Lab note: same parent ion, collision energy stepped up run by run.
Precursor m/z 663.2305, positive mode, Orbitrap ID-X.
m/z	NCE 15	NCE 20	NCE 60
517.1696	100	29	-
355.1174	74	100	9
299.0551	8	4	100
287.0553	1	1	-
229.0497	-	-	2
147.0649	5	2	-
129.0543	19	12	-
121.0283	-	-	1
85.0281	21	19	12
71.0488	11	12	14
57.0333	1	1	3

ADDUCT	[M+H]+
FRAGMENTS	517.1696 C26H29O11+, 355.1174 C20H19O6+, 129.0543 C6H9O3+, 85.0281 C4H5O2+, 71.0488 C4H7O+
FORMULA	C32H38O15
SMILES	CC(C)=CCc1c(OC2OC(CO)C(O)C(O)C2O)cc(O)c2c(=O)c(OC3OC(C)C(O)C(O)C3O)c(-c3ccc(O)cc3)oc12
NAME	Epimedoside A
